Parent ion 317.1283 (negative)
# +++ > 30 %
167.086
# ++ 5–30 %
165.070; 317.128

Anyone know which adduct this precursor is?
[M-H]-
Exact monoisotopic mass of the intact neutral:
318.1368
Possible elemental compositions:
C13H15FN8O (+0.9 ppm), C17H22ClF3 (-2.0 ppm), C14H23ClN2O4 (+3.0 ppm), C20H18N2O2 (-3.9 ppm); 21 CHNOPSFCl formulas within 5 ppm
Molecular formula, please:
C20H18N2O2
Deduced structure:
COc1ccc(NC(=O)C(c2ccccc2)c2ccccc2)cn1
Name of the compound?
N-(6-methoxypyridin-3-yl)-2,2-diphenylacetamide
Which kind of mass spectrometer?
Orbitrap ID-X
Energy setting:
stepped or merged NCE 15/20/60
